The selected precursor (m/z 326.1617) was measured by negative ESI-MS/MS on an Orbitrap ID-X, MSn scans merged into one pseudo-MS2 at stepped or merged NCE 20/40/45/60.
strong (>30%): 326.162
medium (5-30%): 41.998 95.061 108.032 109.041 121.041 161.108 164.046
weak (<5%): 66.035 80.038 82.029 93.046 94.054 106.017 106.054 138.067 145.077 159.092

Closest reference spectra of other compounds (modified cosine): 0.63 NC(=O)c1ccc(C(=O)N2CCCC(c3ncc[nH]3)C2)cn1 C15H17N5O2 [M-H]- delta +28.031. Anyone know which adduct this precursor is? [M-H]-. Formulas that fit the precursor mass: C14H25ClF3N3 (+0.2 ppm), C13H26FNO7 (-1.1 ppm), C17H21N5O2 (-1.7 ppm), C10H26FN7S2 (+4.5 ppm); 14 CHNOPSFCl formulas within 5 ppm. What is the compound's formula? C17H21N5O2. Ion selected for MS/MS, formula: C17H20N5O2-. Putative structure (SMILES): Cn1nccc1C12CCC(C1)C2C(=O)NCCc1cnc(=O)[nH]c1.
